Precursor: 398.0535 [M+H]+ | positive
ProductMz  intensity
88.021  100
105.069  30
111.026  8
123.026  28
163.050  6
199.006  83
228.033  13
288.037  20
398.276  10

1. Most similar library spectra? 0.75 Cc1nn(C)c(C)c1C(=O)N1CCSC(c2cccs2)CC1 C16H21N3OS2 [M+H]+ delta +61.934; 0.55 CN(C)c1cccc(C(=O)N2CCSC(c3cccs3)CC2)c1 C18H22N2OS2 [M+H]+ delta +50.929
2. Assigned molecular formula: C17H19NO4S3
3. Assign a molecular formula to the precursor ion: C17H20NO4S3+
4. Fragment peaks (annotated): 199.006 C8H7O4S+, 123.026 C7H7S+, 88.021 C3H6NS+
5. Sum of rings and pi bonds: 9
6. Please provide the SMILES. O=S(=O)(c1ccc2c(c1)OCCO2)N1CCSC(c2cccs2)CC1
7. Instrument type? Orbitrap ID-X
8. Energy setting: 30% (normalized)
